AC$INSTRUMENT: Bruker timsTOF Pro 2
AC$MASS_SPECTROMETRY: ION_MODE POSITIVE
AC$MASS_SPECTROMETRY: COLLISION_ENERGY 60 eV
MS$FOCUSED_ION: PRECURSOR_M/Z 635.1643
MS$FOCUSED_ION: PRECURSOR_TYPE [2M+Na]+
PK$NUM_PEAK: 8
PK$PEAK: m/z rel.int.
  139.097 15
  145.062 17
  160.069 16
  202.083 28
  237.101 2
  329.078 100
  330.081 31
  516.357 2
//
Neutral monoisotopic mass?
306.0884
Neutral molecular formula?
C14H15ClN4O2
MS2 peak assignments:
139.097 C6H11N4+
SMILES:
O=C(COc1ccc(Cl)cc1)NCc1nncn1C1CC1
Identity:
2-(4-chlorophenoxy)-N-[(4-cyclopropyl-4H-1,2,4-triazol-3-yl)methyl]acetamide
